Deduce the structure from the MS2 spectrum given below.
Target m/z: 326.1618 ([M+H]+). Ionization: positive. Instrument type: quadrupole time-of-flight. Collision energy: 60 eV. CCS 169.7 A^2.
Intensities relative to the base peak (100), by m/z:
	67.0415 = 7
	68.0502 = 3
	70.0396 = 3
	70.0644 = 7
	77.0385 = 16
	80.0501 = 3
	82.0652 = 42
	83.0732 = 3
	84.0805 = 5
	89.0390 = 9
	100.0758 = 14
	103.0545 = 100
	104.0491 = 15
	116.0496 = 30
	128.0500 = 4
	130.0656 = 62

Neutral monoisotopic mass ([M+H]+): 326.1618 - 1.0073 = 325.1545 Da
Searched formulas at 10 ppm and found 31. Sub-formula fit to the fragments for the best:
C14H20FN5O3 -1.5 ppm, 98%
C17H19N5O2 +2.0 ppm, 98%
C15H24N3O3P -3.1 ppm, 98%
C16H23NO6 +6.1 ppm, 96%
C14H23N5O2S -8.4 ppm, 98%
Coverage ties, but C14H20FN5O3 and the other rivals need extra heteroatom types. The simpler C17H19N5O2 is right (+2.0 ppm; RDBE 11).
Identify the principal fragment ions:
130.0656 C9H8N+, loss of C8H12N4O2
116.0496 C8H6N+, loss of C9H14N4O2
104.0491 C7H6N+, loss of C10H14N4O2
103.0545 C8H7+, loss of C9H13N5O2
100.0758 C5H10NO+, loss of C12H10N4O
89.0390 C7H5+, loss of C10H15N5O2
82.0652 C5H8N+, loss of C12H12N4O2
77.0385 C6H5+, loss of C11H15N5O2; phenyl
67.0415 C4H5N+, loss of C13H15N4O2
Pieces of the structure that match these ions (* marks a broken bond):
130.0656 *CCc1ccc(C#N)cc1
116.0496 *Cc1ccc(C#N)cc1
104.0491 *c1ccc(C#N)cc1
103.0545 *CCc1ccc(*)cc1
Correct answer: N#Cc1ccc(CCC(=O)N2CCC(O)(Cn3ccnn3)C2)cc1 with formula C17H19N5O2
